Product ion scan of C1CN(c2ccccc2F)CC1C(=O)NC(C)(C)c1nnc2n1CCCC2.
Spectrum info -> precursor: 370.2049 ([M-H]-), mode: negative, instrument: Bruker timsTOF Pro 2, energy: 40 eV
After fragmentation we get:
247.126:100 122.073:39 206.098:32 186.092:11 124.077:9 178.068:7 170.058:5 136.078:5
Ion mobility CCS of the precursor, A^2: 191.0
